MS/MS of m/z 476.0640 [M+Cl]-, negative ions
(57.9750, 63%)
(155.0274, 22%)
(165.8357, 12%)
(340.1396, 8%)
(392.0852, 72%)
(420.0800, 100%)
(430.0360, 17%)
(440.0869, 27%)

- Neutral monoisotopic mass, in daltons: 441.0959
- Possible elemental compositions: C22H17F2N3O3S (-2.9 ppm), C12H22Cl2N9O3P (-3.2 ppm), C10H23ClF2N7O4PS (+4.4 ppm); 141 CHNOPSFCl formulas within 5 ppm
- what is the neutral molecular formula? C22H17F2N3O3S
- Label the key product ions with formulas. 440.0869 C22H16F2N3O3S-; 420.0800 C22H15FN3O3S-
- Please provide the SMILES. Cc1nc2scc(-c3cccc(NC(=O)COc4ccc(F)cc4F)c3)n2c(=O)c1C
- Instrument: Orbitrap ID-X
- Collision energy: NCE 20%
